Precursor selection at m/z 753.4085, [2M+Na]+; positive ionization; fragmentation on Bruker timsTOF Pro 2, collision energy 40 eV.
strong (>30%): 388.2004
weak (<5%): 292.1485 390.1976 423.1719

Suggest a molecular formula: C22H27N3O2
How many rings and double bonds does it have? 11
